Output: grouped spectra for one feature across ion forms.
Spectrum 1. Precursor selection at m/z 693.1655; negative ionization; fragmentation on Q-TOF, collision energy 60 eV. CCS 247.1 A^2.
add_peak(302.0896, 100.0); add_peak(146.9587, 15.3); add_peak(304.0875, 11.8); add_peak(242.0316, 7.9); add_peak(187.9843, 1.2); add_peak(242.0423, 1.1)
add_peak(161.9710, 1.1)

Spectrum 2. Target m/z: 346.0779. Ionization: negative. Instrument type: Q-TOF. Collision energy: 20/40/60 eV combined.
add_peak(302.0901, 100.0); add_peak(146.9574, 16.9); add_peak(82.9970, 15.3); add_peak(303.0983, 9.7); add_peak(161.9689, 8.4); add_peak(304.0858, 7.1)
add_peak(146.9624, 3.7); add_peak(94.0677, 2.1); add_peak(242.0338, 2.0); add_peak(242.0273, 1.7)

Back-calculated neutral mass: 347.0864 from 693.1655 as [2M-H]-, 347.0852 from 346.0779 as [M-H]-.
- What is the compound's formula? C14H21NO5S2
- Identify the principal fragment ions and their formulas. from the [2M-H]- precursor, 302.0896 C13H20NO3S2-; 242.0316 C10H12NO2S2-; 146.9587 C4H3O2S2-
- Any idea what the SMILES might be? CC(C)OC1CCN(S(=O)(=O)c2csc(C(=O)O)c2)C(C)C1
